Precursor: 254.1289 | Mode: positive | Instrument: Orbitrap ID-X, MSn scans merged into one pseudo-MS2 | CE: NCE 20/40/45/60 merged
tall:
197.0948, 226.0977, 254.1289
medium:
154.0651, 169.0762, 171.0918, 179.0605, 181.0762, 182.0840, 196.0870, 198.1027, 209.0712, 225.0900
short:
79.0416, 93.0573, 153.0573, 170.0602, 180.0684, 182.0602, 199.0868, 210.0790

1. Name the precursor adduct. [M+H]+
2. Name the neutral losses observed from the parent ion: C2H4 (ethylene) to 226.0977
3. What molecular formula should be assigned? C15H15N3O
4. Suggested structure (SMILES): CCOc1ccc2nc3cc(N)ccc3c(N)c2c1
5. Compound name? Ethacridine
